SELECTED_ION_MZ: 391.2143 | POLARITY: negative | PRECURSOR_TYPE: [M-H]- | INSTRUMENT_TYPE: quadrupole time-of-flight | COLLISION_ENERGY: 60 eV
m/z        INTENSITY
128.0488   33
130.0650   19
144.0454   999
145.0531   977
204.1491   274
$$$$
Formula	C23H28N4O2
Smiles	COc1cccc2[nH]cc(CC(=O)Nc3cc(C)cc(N4CCN(C)CC4)c3)c12
